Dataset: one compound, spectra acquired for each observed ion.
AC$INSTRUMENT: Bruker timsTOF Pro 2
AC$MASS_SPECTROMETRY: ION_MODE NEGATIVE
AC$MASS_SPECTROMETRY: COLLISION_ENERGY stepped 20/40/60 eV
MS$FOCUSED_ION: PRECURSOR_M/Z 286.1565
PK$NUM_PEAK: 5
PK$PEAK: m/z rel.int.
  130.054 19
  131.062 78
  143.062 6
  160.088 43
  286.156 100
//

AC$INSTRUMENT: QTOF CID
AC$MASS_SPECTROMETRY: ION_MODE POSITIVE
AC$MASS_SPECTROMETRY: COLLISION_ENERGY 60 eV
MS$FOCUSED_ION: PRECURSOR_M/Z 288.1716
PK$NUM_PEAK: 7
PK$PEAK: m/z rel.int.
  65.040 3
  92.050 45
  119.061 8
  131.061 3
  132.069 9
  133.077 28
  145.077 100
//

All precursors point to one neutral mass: 287.1638 from 286.1565 as [M-H]-; 287.1643 from 288.1716 as [M+H]+.
formula: C16H21N3O2
fragments: from the [M+H]+ precursor, 145.077 C9H9N2+, 133.077 C8H9N2+, 132.069 C8H8N2+, 119.061 C7H7N2+, 92.050 C6H6N+
smiles: CC1OCCCC1C(=O)NCCc1nc2ccccc2[nH]1
